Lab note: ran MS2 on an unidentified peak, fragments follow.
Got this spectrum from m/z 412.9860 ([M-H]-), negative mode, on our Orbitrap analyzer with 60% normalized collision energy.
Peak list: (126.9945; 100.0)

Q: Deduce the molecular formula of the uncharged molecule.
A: C16H15ClN2O3S3
Q: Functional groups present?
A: sulfonamide, thioether, benzene ring, thiazole, aryl chloride
Q: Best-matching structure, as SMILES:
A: CSc1nc2ccc(S(=O)(=O)NCCOc3ccc(Cl)cc3)cc2s1
